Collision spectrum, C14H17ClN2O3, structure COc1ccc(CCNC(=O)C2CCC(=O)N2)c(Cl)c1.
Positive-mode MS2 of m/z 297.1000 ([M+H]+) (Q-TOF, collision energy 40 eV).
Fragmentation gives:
84.045 53 C4H6NO+
103.055 15 C8H7+
133.065 17 C9H9O+
134.073 26
154.019 11 C8H7ClO+
169.042 100 C9H10ClO+
